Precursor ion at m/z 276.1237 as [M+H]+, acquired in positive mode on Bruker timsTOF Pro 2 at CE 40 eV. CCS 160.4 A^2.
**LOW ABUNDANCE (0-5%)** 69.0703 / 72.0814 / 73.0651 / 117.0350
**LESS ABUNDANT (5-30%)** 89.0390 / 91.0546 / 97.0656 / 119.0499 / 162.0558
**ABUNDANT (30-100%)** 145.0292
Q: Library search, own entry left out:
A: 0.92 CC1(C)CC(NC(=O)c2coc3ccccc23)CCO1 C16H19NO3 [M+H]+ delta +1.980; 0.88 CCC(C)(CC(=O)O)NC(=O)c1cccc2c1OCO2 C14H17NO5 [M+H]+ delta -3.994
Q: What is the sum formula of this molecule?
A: C15H17NO4
Q: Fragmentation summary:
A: 145.0292 C9H5O2+, 119.0499 C8H7O+, 91.0546 C7H7+
Q: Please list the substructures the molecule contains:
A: carboxylic acid, amide, benzene ring, furan
Q: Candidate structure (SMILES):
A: c1ccc2occ(C(=O)NC(C)(CC)CC(=O)O)c2c1
